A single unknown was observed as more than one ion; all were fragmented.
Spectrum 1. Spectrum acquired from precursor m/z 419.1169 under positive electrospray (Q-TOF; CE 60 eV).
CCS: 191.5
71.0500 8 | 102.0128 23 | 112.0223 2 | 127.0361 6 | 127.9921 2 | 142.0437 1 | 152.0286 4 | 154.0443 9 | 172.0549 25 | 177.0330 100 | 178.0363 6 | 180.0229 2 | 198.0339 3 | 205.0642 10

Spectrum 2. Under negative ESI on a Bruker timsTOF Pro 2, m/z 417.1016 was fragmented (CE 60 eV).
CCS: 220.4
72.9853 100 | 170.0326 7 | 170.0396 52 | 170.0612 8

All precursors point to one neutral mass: 418.1096 from 419.1169 as [M+H]+, 418.1089 from 417.1016 as [M-H]-.
- What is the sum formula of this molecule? C17H18F4N4O2S
- Peak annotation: from the [M-H]- precursor, 170.0396 C6H8N3OS-
- Enter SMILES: CC(C)(NC(=O)Nc1nnc(C2CCCO2)s1)c1ccc(F)c(C(F)(F)F)c1
- Name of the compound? 1-{2-[4-fluoro-3-(trifluoromethyl)phenyl]propan-2-yl}-3-[5-(oxolan-2-yl)-1,3,4-thiadiazol-2-yl]urea
